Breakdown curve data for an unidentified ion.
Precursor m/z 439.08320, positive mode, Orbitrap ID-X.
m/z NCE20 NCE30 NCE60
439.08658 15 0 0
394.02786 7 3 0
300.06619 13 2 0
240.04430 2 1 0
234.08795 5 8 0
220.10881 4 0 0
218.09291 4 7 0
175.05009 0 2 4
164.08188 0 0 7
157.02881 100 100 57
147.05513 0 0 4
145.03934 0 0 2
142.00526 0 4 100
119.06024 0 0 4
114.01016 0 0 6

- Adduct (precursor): [M+H]+
- List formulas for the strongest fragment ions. 142.00526 C6H5ClNO+
- Assigned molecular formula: C18H19ClN4O5S
- Connectivity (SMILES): C(=O)(c1cn[nH]c1-c1cc(S(=O)(=O)Nc2cc(Cl)ccc2OC)c(C)o1)N(C)C
- Give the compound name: 5-{4-[(5-CHLORO-2-METHOXYPHENYL)SULFAMOYL]-5-METHYLFURAN-2-YL}-N,N-DIMETHYL-1H-PYRAZOLE-4-CARBOXAMIDE
